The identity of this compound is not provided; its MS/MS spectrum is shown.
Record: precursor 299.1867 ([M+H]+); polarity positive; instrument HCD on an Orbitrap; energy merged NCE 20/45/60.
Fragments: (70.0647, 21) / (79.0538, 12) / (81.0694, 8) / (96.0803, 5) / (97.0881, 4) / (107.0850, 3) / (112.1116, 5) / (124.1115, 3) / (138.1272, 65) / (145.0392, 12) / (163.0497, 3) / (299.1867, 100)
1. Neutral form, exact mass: 298.1794
2. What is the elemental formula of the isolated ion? C17H23N4O+
3. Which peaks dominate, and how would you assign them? 145.0392 C8H5N2O+; 138.1272 C9H16N+; 112.1116 C7H14N+; 97.0881 C6H11N+; 96.0803 C6H10N+; 81.0694 C6H9+; 79.0538 C6H7+; 70.0647 C4H8N+
4. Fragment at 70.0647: C4H8N+
5. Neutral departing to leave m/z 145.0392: C9H18N2
6. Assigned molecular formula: C17H22N4O
7. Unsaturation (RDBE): 9
8. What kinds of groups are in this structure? amide, tertiary amine, benzene ring, piperidine, pyrazole
9. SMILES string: CN1C2CCCC1CC(NC(=O)c1n[nH]c3ccccc13)C2
